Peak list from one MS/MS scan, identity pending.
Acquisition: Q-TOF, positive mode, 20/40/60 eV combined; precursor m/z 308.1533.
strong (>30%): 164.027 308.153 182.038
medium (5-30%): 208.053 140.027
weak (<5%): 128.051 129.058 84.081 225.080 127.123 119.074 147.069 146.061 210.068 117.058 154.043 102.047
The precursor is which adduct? [M+H]+. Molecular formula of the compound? C16H22ClN3O. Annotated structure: CCNc1ccc(Cl)cc1C(=O)N1CCN2CCC1CC2.
